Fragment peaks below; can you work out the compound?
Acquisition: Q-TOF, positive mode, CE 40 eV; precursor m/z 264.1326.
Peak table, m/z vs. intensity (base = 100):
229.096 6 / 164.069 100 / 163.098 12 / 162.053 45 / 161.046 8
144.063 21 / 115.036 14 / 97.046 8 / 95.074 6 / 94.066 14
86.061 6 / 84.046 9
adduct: [M+H]+
formula: C11H16F3N3O
smiles: N1CC2(CNC(=O)C3(N)CC3)CC2(C(F)(F)F)C1
